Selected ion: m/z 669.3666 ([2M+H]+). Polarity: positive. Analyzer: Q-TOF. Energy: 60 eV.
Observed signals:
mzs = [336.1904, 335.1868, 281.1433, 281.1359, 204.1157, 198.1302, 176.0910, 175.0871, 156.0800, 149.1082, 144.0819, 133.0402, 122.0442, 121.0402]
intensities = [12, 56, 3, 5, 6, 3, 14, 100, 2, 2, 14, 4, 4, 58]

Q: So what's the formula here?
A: C20H22N4O
Q: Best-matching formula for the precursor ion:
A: C40H45N8O2+
Q: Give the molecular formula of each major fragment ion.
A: 335.1868 C20H23N4O+; 175.0871 C10H11N2O+; 121.0402 C6H5N2O+
Q: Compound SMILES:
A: O=C(NCCc1c[nH]c2ccccc12)c1ccc(NCC2CC2)nc1
